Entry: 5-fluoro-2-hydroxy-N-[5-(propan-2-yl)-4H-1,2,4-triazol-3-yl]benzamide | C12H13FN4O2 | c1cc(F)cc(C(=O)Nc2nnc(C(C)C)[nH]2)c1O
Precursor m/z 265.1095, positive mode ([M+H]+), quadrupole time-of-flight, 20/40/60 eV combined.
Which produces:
S [>30%] at m/z 127.0990.
M [5-30%] at m/z 265.1101, 111.0675, 247.1001, 112.0754, 85.0522, 139.0197.
